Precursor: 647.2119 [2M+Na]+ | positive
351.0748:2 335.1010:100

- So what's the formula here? C17H16N2O4
- Interpreted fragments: 335.1010 C17H16N2NaO4+
- MS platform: Bruker timsTOF Pro 2
- Which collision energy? 20/40/60 eV combined
- Collision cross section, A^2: 230.5
